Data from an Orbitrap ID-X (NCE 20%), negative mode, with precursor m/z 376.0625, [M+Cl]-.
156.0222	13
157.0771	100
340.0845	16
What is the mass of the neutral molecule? 341.0931
Formula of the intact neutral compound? C18H16ClN3O2
Note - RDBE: 12
What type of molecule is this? Quinolines and derivatives
What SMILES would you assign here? COc1ccc(Cl)cc1NC(=O)Nc1cc(C)nc2ccccc12
